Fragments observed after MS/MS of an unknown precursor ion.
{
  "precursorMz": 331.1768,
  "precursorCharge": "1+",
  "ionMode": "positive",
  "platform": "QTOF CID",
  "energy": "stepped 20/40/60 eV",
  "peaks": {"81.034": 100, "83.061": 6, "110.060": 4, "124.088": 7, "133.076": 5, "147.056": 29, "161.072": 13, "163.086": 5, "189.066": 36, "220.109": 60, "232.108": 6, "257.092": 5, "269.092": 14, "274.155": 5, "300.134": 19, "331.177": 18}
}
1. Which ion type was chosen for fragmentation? [M+H]+
2. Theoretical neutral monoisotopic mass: 330.1692
3. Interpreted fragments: 300.134 C16H18N3O3+; 269.092 C15H13N2O3+; 220.109 C11H14N3O2+; 189.066 C10H9N2O2+; 161.072 C9H9N2O+; 147.056 C8H7N2O+; 124.088 C6H10N3+; 81.034 C5H5O+
4. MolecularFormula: C17H22N4O3
5. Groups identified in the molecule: amide, lactam, furan, pyrazole
6. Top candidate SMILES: CN(Cc1ccco1)C(=O)C1CCC(=O)N(C)C1c1ccnn1C
